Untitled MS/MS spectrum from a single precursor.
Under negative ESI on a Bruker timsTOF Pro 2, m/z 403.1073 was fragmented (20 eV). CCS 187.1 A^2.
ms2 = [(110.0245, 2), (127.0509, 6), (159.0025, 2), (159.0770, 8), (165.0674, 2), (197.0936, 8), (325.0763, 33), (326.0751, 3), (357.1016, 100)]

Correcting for [M+HCOO]-, the parent compound comes out at 403.1073 - 44.9982 = 358.1091 Da.
How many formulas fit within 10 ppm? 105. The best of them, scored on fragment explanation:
C14H16F2N4O5 +0.6 ppm, 100%
C16H20ClFN2O4 -1.3 ppm, 100%
C19H19ClN2O3 +1.9 ppm, 100%
Explained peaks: C16H20ClFN2O4 ties C14H16F2N4O5. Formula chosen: C16H20ClFN2O4 (-1.3 ppm, RDBE 7).
Identify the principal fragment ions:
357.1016 C16H19ClFN2O4-, loss of formic acid from the adduct (CH2O2)
325.0763 C15H15ClFN2O3-, loss of C2H6O3
197.0936 C9H13N2O3-, loss of C8H8ClFO3
159.0770 C6H11N2O3-, loss of C11H10ClFO3
127.0509 C5H7N2O2-, loss of C12H14ClFO4
Interpreted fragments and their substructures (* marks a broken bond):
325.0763 *C(=O)CNC(=O)C(C)NC1CCOC1c1ccc(Cl)c(F)c1
197.0936 *C(=O)CNC(=O)C(C)NC1CCOC1*
159.0770 *NC(C)C(=O)NCC(=O)OC
127.0509 *NC(C)C(=O)NCC(*)=O
The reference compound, COC(=O)CNC(=O)C(C)NC1CCOC1c1ccc(Cl)c(F)c1, has the formula C16H20ClFN2O4.
Stereochemical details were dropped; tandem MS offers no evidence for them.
